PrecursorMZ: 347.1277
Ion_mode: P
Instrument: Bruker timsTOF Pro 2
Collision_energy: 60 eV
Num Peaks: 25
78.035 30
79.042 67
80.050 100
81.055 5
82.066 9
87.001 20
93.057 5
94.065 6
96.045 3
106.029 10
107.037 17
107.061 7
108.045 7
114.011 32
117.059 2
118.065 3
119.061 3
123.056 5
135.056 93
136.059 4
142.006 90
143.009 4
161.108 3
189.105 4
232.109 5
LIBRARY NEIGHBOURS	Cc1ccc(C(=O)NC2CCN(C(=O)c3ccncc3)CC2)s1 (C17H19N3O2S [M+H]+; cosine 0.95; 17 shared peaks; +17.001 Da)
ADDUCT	[M+H]+
FORMULA	C17H19ClN4O2
FRAGMENTS	142.006 C6H5ClNO+, 135.056 C7H7N2O+, 114.011 C5H5ClN+, 106.029 C6H4NO+, 82.066 C5H8N+, 80.050 C5H6N+, 79.042 C5H5N+, 78.035 C5H4N+
GROUPS	amide, pyridine, piperidine, aryl chloride
SMILES	Cn1cc(Cl)cc1C(=O)NC1CCN(C(=O)c2ccncc2)CC1
